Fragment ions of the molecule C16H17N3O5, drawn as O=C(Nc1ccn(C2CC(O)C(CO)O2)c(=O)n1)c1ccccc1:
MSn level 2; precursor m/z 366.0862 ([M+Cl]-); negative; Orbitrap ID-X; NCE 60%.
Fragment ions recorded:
ms2:
- MZ: 41.9980
  RelativeIntensity: 1.00
  annotation: "CNO-"
- MZ: 66.0343
  RelativeIntensity: 0.16
- MZ: 91.0295
  RelativeIntensity: 0.33
  annotation: "C5H3N2-"
- MZ: 93.0454
  RelativeIntensity: 0.08
  annotation: "C5H5N2-"
- MZ: 120.0452
  RelativeIntensity: 0.08
  annotation: "C7H6NO-"
- MZ: 145.0400
  RelativeIntensity: 0.08
- MZ: 171.0554
  RelativeIntensity: 0.40
- MZ: 197.0711
  RelativeIntensity: 0.85
- MZ: 214.0611
  RelativeIntensity: 0.39
- MZ: 287.1028
  RelativeIntensity: 0.32
  annotation: "C15H15N2O4-"
